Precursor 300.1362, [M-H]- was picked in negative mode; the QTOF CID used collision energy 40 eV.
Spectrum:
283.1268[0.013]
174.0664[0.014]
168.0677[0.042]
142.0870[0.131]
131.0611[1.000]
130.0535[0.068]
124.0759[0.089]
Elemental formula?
C16H19N3O3
SMILES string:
Cc1ccc2[nH]nc(C(=O)NC3CCC(C(=O)O)CC3)c2c1
